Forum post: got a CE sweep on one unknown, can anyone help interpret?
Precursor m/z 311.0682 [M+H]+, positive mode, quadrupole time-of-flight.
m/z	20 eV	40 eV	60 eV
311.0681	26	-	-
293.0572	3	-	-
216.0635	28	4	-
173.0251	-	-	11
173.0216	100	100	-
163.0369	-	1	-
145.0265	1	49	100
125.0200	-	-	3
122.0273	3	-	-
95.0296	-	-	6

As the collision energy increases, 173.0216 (C8H4F3O+) gives way to 145.0265 (C7H4F3+) as the dominant ion.
Which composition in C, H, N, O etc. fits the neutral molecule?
C11H13F3N2O3S
Translate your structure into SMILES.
CS(=O)(=O)NCCNC(=O)c1ccc(C(F)(F)F)cc1
